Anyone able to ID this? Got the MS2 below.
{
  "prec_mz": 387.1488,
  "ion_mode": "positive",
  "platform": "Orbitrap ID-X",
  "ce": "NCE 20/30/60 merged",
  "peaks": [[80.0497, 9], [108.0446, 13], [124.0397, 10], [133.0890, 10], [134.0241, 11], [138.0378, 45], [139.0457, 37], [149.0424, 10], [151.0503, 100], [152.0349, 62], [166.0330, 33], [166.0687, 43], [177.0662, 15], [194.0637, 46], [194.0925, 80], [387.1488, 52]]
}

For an [M+H]+ ion, the uncharged species has mass 387.1488 - 1.0073 = 386.1415 Da.
Against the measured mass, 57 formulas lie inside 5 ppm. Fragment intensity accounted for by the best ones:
C10H24FN8O3PS +0.4 ppm, 95%
C19H22N4O3S +0.7 ppm, 100%
C16H23FN4O4S -2.3 ppm, 100%
C14H23ClN8OS +2.9 ppm, 100%
C13H23N8O2PS +3.4 ppm, 100%
Equal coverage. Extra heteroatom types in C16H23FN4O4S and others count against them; C19H22N4O3S stands (+0.7 ppm, RDBE 11).
Annotated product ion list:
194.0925 C9H12N3O2+, loss of C10H11NOS
194.0637 C10H12NOS+, loss of C9H11N3O2
166.0687 C9H12NS+, loss of C10H11N3O3
151.0503 C7H7N2O2+, loss of C12H16N2OS
138.0378 C7H8NS+, loss of C12H15N3O3
Answer: C19H22N4O3S, Cc1nc(C2CCC2)sc1CC(=O)N1CC2CC1C2c1ocnc1C(N)=O
